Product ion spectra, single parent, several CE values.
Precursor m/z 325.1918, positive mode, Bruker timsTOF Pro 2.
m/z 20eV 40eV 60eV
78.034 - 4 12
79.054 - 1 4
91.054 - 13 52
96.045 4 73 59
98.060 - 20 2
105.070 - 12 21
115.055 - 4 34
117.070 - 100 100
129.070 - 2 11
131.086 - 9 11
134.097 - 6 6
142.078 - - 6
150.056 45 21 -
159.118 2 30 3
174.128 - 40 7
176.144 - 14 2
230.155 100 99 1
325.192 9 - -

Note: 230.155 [C15H20NO+] is the top peak at low CE, replaced by 117.070 [C9H9+] once the energy is high.
adduct	[M+H]+
fragments	230.155 C15H20NO+; 176.144 C12H18N+; 174.128 C12H16N+; 159.118 C12H15+; 150.056 C8H8NO2+; 131.086 C10H11+; 129.070 C10H9+; 117.070 C9H9+
formula	C20H24N2O2
smiles	CC1CC(c2ccccc2)C(C)N1C(=O)CCn1ccccc1=O
name	1-[3-(2,5-dimethyl-3-phenylpyrrolidin-1-yl)-3-oxopropyl]-1,2-dihydropyridin-2-one
